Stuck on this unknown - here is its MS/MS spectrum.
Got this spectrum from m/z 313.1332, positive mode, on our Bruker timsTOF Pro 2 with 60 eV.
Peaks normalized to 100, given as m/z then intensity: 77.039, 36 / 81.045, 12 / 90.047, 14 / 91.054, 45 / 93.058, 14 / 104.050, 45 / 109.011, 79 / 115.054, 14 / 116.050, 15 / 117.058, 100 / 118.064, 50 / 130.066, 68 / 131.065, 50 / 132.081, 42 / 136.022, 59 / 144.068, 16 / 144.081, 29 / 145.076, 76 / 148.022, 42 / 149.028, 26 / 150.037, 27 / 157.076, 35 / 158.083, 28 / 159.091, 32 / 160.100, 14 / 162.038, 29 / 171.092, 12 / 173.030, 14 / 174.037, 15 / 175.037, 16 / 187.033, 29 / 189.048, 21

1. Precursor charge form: [M+H]+
2. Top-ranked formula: C13H20N4O3S
3. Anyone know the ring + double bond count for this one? 6
4. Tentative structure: CNS(=O)(=O)c1ccccc1N1CCN(CC(N)=O)CC1
